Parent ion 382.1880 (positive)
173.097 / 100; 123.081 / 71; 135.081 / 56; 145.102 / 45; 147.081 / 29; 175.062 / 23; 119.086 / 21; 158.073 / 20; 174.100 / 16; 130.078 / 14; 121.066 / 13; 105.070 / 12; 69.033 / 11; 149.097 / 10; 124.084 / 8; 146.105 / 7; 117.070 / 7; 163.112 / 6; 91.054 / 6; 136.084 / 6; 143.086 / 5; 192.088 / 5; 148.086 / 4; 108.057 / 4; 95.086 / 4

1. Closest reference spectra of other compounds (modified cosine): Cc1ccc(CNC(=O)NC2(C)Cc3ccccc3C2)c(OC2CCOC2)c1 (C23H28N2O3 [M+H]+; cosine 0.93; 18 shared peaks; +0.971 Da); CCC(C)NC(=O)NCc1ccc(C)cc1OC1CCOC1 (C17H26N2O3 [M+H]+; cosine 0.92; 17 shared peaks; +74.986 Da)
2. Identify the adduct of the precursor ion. [M+H]+
3. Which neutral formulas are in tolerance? C20H23N5O3 (+1.7 ppm), C19H28ClN3O3 (-3.1 ppm), C19H27NO7 (+5.2 ppm), C18H22F3N5O (+8.1 ppm); 60 CHNOPSFCl formulas within 10 ppm
4. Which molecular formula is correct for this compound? C20H23N5O3
5. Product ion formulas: 173.097 C12H13O+; 135.081 C9H11O+; 123.081 C8H11O+
6. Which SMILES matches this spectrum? Cc1ccc(CNC(=O)c2nc3nc(C)cc(C)n3n2)c(OC2CCOC2)c1
7. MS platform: Bruker timsTOF Pro 2
8. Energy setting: 40 eV
9. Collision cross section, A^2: 191.9
